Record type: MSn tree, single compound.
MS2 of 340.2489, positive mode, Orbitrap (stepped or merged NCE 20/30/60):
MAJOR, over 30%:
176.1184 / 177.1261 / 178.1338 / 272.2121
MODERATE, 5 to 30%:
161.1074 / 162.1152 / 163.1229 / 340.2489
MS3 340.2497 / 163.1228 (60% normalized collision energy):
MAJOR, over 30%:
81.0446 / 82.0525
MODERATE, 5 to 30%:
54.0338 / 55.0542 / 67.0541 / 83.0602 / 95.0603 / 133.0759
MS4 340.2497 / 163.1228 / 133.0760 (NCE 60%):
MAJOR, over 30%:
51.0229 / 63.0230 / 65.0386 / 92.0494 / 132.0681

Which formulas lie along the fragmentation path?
C20H30N5+, minus C10H15N3 gives C10H15N2+, minus C2H6 gives C8H9N2+
1. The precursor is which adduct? [M+H]+
2. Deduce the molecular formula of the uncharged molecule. C20H29N5
3. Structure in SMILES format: c1cc(CNC(c2ncc[nH]2)C2CCCCC2)cc(N2CCCC2)n1
